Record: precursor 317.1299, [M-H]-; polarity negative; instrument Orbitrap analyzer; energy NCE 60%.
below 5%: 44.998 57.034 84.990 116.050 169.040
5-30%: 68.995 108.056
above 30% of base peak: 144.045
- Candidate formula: C20H18N2O2
- Structure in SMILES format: c12ccccc1CC(C)C2NC(=O)c1c[nH]c(=O)c2ccccc12
